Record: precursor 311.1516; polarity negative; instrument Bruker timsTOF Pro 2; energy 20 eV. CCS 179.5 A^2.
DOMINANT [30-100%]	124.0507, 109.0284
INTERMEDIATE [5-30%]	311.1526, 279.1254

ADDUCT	[M-H]-
CANDIDATE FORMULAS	C17H20N4O2 (+0.8 ppm), C14H26F2O3S (+5.8 ppm), C10H25N4O5P (+8.4 ppm); 31 CHNOPSFCl formulas within 10 ppm
FORMULA	C17H20N4O2
PRECURSOR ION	C17H19N4O2-
NEUTRAL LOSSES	CH4O (methanol) to 279.1254
SMILES	COc1ncncc1NC(=O)NCC1(c2ccccc2C)CC1
NAME	1-(4-methoxypyrimidin-5-yl)-3-{[1-(2-methylphenyl)cyclopropyl]methyl}urea
